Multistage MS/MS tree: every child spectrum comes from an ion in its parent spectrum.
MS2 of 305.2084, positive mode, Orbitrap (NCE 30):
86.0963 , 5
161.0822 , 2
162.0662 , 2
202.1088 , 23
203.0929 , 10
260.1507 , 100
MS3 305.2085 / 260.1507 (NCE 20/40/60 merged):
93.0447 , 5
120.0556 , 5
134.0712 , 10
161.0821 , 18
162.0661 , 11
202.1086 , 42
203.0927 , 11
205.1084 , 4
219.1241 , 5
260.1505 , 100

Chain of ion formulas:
C15H25N6O+, minus C2H7N gives C13H18N5O+
{"adduct": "[M+H]+", "formula": "C15H24N6O", "smiles": "Cc1nccn1-c1c(C(=O)NC(C)CN(C)C)c(C)nn1C"}
